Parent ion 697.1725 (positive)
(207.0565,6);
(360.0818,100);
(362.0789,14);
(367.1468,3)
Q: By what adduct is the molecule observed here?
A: [2M+Na]+
Q: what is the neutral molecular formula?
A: C15H19N3O2S2
Q: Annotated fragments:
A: 207.0565 C8H12N2NaOS+
Q: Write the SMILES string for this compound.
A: c1sc(C2COCCN2C(=O)NCc2ccc(C)s2)nc1C
Q: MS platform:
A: Bruker timsTOF Pro 2
Q: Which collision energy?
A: 20/40/60 eV combined
Q: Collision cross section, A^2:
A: 247.9
